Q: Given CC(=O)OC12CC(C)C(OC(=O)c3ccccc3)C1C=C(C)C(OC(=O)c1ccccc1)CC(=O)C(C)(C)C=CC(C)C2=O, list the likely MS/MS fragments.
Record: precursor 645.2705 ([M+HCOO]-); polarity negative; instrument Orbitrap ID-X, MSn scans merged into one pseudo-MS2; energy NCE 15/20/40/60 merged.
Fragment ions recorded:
#m/z (Th)	Intensity	assignment
44.9978	0.04	CHO2-
77.0396	0.19	C6H5-
109.0659	0.03	C7H9O-
121.0293	1.00	C7H5O2-
125.0971	0.04
267.1585	0.03
269.1745	0.19
377.1941	0.03
